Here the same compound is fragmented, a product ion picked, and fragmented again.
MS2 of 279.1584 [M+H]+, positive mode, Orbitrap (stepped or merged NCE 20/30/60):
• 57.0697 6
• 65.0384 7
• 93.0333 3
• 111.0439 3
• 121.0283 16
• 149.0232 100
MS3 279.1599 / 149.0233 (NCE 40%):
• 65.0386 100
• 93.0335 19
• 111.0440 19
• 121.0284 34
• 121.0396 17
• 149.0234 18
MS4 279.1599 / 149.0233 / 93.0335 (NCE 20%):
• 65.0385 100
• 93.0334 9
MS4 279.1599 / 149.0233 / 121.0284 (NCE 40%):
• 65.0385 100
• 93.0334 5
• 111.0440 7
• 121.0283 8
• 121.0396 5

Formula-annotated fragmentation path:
C16H23O4+, minus C8H18O gives C8H5O3+, minus C2O2 gives C6H5O+
C16H23O4+, minus C8H18O gives C8H5O3+, minus CO gives C7H5O2+
{"formula": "C16H22O4", "class": "Benzene and substituted derivatives / Benzoic acids and derivatives", "name": "dibutyl phthalate", "smiles": "CCCCOC(=O)c1ccccc1C(=O)OCCCC", "reported_from": "Euphorbia hirta, Streptomyces filamentosus, Streptomyces albidoflavus and 7 more"}
